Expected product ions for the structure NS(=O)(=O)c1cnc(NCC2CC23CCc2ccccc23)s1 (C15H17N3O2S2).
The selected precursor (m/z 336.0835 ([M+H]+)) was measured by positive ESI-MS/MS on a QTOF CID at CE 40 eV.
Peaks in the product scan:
91.054;5 (C7H7+), 115.054;24 (C9H7+),
127.055;2 (C10H7+), 128.063;9 (C10H8+),
129.070;100 (C10H9+), 141.070;3 (C11H9+),
142.078;23 (C11H10+), 145.102;3 (C11H13+),
155.086;2 (C12H11+), 157.102;43 (C12H13+),
164.979;2 (C3H5N2O2S2+), 179.990;3 (C3H6N3O2S2+),
191.990;46, 193.986;5
Collision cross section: 174.0
